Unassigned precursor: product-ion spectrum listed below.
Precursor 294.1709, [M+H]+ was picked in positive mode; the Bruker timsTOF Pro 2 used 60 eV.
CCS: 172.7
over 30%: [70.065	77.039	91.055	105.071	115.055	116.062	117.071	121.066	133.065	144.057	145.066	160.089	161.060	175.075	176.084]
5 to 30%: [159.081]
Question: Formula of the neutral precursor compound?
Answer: C16H23NO4
Question: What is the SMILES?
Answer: COc1cc(OC)cc(C2CCN(C(=O)C(C)(C)O)C2)c1
